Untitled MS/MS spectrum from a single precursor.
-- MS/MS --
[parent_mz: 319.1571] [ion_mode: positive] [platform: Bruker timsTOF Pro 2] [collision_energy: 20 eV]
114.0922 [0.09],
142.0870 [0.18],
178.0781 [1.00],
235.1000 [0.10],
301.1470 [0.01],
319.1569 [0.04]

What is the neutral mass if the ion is [M+H]+? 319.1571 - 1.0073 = 318.1498 Da.
Tolerance 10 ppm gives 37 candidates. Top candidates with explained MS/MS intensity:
C17H23N2O2P +0.3 ppm, 100%
C13H20F2N4O3 -1.6 ppm, 100%
C16H19FN4O2 +1.9 ppm, 100%
C14H24FN2O3P -3.2 ppm, 93%
C11H22N6O3S +7.6 ppm, 93%
On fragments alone C16H19FN4O2 and C17H23N2O2P are a draw. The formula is C16H19FN4O2 (+1.9 ppm, RDBE 9).
What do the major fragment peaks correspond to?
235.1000 C11H12FN4O+, loss of C5H8O
178.0781 C9H9FN3+, loss of C7H11NO2
142.0870 C7H12NO2+, loss of C9H8FN3
114.0922 C6H12NO+, loss of C10H8FN3O
On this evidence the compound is N-({[1-(2-fluorophenyl)-1H-pyrazol-4-yl]carbamoyl}methyl)-2,2-dimethylpropanamide (C16H19FN4O2), SMILES CC(C)(C)C(=O)NCC(=O)Nc1cnn(-c2ccccc2F)c1.
